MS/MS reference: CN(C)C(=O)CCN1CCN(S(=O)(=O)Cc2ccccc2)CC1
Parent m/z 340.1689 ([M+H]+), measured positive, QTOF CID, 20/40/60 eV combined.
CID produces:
**big peaks (30-100%)** 91.055 [C7H7+], 253.101 [C12H17N2O2S+], 340.170 [C16H26N3O3S+]
**mid-size peaks (5-30%)** 189.140
**small peaks (0-5%)** 99.092 [C5H11N2+], 146.097
CCS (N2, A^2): 182.1
